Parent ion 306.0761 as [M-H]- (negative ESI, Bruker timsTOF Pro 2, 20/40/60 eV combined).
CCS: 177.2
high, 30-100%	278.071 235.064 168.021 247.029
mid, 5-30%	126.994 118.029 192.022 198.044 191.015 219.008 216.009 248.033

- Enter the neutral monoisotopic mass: 307.0836
- Molecular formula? C13H14ClN5O2
- 2D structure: NCCn1cc(C(=O)NC2COc3c(Cl)cccc32)nn1
